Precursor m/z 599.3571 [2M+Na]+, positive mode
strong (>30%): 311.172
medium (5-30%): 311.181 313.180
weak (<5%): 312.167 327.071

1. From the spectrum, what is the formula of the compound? C17H24N2O2
2. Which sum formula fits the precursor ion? C34H48N4NaO4+
3. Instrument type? Bruker timsTOF Pro 2
4. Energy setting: 20 eV
5. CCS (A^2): 237.2
